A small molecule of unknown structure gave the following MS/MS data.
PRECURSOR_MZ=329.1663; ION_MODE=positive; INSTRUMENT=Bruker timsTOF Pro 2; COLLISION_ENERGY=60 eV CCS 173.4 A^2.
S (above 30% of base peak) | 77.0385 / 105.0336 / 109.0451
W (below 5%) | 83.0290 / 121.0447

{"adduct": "[M+H]+", "formula": "C19H21FN2O2", "smiles": "CC(CCc1cccc(F)c1)NC(=O)CNC(=O)c1ccccc1"}
